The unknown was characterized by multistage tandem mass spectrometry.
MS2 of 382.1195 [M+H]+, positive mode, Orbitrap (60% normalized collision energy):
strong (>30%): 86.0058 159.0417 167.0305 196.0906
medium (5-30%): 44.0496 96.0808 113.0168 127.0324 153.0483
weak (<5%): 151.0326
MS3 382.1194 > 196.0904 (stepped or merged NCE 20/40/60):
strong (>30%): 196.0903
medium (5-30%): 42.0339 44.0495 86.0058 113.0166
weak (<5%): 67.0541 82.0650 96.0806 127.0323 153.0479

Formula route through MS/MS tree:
C18H19F3N3OS+ -(C9H5F3O)-> C9H14N3S+
formula	C18H18F3N3OS
smiles	O=C(Cc1ccc(C(F)(F)F)cc1)N1CC2CN(c3nccs3)CC2C1
